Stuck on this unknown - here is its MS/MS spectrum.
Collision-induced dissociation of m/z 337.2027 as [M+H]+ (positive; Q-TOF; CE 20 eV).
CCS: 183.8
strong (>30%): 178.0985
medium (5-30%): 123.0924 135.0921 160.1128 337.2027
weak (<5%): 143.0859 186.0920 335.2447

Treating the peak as [M+H]+ leaves a neutral of 337.2027 - 1.0073 = 336.1954 Da.
Within 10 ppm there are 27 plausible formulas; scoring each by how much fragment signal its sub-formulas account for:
C20H24N4O +1.2 ppm, 98%
C17H25FN4O2 -2.2 ppm, 98%
C18H29N2O2P -3.7 ppm, 98%
Result: C20H24N4O (+1.2 ppm, RDBE 11). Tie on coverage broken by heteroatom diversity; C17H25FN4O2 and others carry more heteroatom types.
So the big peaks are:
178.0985 C9H12N3O+, loss of C11H13N
160.1128 C11H14N+, loss of C9H11N3O
135.0921 C8H11N2+, loss of C12H14N2O
123.0924 C7H11N2+, loss of C13H14N2O
Q: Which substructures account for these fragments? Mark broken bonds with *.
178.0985 *C(=O)NCc1cccnc1N(C)C
160.1128 *N1Cc2ccccc2C2(CC2)C1
135.0921 *Cc1cccnc1N(C)C
123.0924 *c1cccnc1N(C)C
Assigned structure CN(C)c1ncccc1CNC(=O)N1Cc2ccccc2C2(CC2)C1; molecular formula C20H24N4O.
